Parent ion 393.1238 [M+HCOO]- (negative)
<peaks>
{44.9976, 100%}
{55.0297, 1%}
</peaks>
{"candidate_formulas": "C16H20N4O3S (0.0 ppm), C14H22FN2O5P (+1.6 ppm), C24H16N2O (-1.9 ppm), C11H20F4N4O2S (+3.7 ppm), C13H18F6N2O2 (-4.7 ppm); 44 CHNOPSFCl formulas within 5 ppm", "formula": "C16H20N4O3S", "smiles": "c1cccc(C(CC)C(=O)N2CC(S(=O)(=O)c3nncn3C)C2)c1", "instrument": "Orbitrap ID-X", "collision_energy": "NCE 60%"}
